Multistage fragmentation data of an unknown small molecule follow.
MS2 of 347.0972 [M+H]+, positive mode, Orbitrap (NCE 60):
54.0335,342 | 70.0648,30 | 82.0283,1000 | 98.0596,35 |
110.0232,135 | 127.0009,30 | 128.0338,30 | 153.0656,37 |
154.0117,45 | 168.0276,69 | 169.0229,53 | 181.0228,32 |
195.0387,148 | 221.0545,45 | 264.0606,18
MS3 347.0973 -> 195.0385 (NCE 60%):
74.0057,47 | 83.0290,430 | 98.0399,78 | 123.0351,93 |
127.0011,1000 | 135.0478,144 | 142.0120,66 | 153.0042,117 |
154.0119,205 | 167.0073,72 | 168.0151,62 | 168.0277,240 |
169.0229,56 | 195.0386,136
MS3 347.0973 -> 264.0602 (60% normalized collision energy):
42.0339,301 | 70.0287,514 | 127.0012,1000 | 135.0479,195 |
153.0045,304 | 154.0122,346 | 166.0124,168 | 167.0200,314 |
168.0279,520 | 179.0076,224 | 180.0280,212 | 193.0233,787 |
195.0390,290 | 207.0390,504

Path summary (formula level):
C16H16FN4O2S+ -(C7H8N2O2)-> C9H8FN2S+
C16H16FN4O2S+ -(C4H5NO)-> C12H11FN3OS+
1. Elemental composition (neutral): C16H15FN4O2S
2. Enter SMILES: Cc1cc(C(=O)N2CCN(c3nc4ccc(F)cc4s3)CC2)no1
